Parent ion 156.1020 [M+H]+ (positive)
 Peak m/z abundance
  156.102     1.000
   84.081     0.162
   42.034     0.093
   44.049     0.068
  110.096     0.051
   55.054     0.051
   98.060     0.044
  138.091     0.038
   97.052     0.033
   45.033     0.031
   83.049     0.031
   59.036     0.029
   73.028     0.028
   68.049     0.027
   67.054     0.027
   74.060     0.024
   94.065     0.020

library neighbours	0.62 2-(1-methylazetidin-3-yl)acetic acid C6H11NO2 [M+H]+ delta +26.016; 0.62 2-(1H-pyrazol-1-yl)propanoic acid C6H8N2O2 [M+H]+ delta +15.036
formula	C8H13NO2
fragments	138.091 C8H12NO+; 110.096 C7H12N+; 98.060 C5H8NO+; 97.052 C5H7NO+; 84.081 C5H10N+; 55.054 C4H7+; 44.049 C2H6N+; 42.034 C2H4N+
diagnostic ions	84.081 = tetrahydropyridinium (piperidine type)
np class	Alkaloids; Ornithine alkaloids
groups	alcohol; tertiary amine; piperidine; morpholine; pyrrolidine; epoxide
smiles	CN1C2CC(O)CC1C1OC12
name	Scopine
reported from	Datura stramonium, Anthocercis myosotidea
instrument	Orbitrap ID-X
collision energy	merged NCE 20/45/60
